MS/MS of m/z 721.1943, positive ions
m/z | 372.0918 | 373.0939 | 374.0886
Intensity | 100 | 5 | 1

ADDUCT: [2M+Na]+
FORMULA: C17H20ClN3OS
PRECURSOR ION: C34H40Cl2N6NaO2S2+
INSTRUMENT: Bruker timsTOF Pro 2
COLLISION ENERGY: 20 eV
CCS: 242.4
